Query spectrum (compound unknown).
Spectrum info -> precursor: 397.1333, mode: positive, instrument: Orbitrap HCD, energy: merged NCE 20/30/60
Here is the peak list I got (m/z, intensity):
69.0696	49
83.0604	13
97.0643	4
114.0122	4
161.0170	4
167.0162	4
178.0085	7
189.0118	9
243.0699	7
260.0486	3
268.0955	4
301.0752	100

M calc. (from [M+H]+): 397.1333 - 1.0073 = 396.1260 Da
Of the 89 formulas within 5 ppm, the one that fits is C20H20N4O3S (+1.0 ppm, RDBE 13).
Peak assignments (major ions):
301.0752 C14H13N4O2S+, loss of C6H8O
243.0699 C12H11N4S+, loss of C8H10O3
97.0643 C6H9O+, loss of C14H12N4O2S
83.0604 C4H7N2+, loss of C16H14N2O3S
69.0696 C5H9+, loss of C15H12N4O3S
Suggested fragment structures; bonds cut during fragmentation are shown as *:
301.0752 *Nc1cc(C)nn1-c1nc(-c2ccc3c(c2)OCO3)cs1
97.0643 *C(=O)C1CCCC1
83.0604 *c1cc(C)nn1*
69.0696 *C1CCCC1
Identified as Cc1cc(NC(=O)C2CCCC2)n(-c2nc(-c3ccc4c(c3)OCO4)cs2)n1 (molecular formula C20H20N4O3S).
